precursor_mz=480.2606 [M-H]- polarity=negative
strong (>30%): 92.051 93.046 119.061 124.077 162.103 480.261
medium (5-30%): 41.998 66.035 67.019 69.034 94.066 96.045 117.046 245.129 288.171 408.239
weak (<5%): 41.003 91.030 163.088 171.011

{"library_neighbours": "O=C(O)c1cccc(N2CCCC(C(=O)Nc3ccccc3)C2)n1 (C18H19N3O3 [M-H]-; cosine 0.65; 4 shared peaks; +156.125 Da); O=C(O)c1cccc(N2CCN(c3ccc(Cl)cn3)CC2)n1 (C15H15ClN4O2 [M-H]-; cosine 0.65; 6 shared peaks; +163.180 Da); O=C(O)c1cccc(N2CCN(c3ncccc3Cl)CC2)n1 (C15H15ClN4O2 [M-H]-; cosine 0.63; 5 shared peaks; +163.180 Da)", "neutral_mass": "481.2689", "candidate_formulas": "C21H36ClN9O2 (-0.4 ppm), C22H40FNO9 (-1.7 ppm), C26H35N5O4 (-2.1 ppm), C19H35ClF3N9 (+4.7 ppm); 55 CHNOPSFCl formulas within 5 ppm", "formula": "C26H35N5O4", "fragments": "408.239 C23H30N5O2-; 245.129 C14H17N2O2-; 162.103 C9H12N3-; 124.077 C7H10NO-; 119.061 C7H7N2-; 93.046 C5H5N2-; 92.051 C6H6N-; 69.034 C4H5O-", "groups": "ester, amide, pyridine, piperidine, piperazine", "smiles": "CCOC(=O)c1[nH]c(C)c(C(=O)N2CCC(CC(=O)N3CCN(c4ccccn4)CC3)CC2)c1C", "instrument": "Orbitrap ID-X, MSn scans merged into one pseudo-MS2", "collision_energy": "stepped or merged NCE 20/40/60"}
